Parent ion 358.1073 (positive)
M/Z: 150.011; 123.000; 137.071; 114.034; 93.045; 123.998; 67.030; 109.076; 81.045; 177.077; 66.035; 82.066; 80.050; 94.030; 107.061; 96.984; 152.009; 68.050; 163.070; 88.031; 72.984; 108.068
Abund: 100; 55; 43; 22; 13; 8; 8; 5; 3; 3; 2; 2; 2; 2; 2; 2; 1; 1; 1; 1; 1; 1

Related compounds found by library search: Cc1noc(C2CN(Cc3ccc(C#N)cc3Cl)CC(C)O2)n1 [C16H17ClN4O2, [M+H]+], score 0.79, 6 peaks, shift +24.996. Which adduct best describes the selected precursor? [M+H]+. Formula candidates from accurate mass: C17H16ClN5O2 (+2.2 ppm), C10H20F5N3OS2 (+9.0 ppm), C10H15N9O4S (+9.1 ppm); 100 CHNOPSFCl formulas within 10 ppm. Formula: C17H16ClN5O2. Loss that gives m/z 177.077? C9H8ClNO. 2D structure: N#Cc1ccc(CNC(=O)c2cc(N3CCOCC3)ncn2)cc1Cl. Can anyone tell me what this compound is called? N-[(3-chloro-4-cyanophenyl)methyl]-6-(morpholin-4-yl)pyrimidine-4-carboxamide. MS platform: Bruker timsTOF Pro 2. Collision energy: 60 eV. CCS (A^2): 194.0.
